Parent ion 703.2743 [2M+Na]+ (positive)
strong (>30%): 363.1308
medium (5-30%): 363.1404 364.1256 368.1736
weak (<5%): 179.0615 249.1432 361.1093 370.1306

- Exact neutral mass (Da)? 340.1423
- MolecularFormula: C19H20N2O4
- Which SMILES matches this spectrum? COc1ccc(C(=O)Nc2ccc3c(c2)CCNC3=O)c(C)c1OC
- Name: 3,4-dimethoxy-2-methyl-N-(1-oxo-1,2,3,4-tetrahydroisoquinolin-6-yl)benzamide
- Instrument: Bruker timsTOF Pro 2
- Which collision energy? 40 eV
- CCS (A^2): 267.5
